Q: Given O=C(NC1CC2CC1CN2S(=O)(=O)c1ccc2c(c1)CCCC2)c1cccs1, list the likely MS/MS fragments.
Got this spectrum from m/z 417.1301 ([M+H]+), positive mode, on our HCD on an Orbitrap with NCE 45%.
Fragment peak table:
- major (above 30% of base peak): 110.9898 [C5H3OS+]
- moderate (5-30%): 128.0164 [C5H6NOS+]; 149.0960; 159.0916; 195.0474 [C10H11O2S+]
- minor (below 5%): 138.0372 [C7H8NS+]; 262.0896 [C14H16NO2S+]; 264.1050 [C14H18NO2S+]
